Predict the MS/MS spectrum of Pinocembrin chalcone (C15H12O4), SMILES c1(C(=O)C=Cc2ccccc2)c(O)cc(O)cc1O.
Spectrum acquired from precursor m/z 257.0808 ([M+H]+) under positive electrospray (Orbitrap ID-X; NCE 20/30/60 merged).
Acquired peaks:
67.0176=89; 79.0541=74; 103.0540=549; 131.0489=602; 153.0180=932; 257.0809=999
